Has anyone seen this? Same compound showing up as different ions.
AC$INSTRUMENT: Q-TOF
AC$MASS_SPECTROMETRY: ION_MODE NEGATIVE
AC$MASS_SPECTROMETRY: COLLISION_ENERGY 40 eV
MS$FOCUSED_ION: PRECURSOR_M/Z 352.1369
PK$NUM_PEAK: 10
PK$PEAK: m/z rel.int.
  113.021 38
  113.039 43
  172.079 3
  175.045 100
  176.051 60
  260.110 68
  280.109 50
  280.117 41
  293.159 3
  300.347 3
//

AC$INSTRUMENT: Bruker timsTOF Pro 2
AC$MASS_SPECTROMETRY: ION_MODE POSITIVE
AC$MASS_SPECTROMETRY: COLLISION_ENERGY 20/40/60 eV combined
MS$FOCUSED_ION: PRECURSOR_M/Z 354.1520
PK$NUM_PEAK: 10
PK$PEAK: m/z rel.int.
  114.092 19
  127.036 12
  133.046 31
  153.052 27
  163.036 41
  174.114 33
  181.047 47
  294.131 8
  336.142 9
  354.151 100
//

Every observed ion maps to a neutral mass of 353.1442 from 352.1369 as [M-H]-; 353.1447 from 354.1520 as [M+H]+.
Formula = C18H21F2NO4
Fragments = from the [M-H]- precursor, 280.117 C15H16F2NO2-, 113.039 C9H5-, 113.021 C6H3F2-
Smiles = O=C(O)CCN(CC1CCCO1)C(=O)C1CC1c1cccc(F)c1F
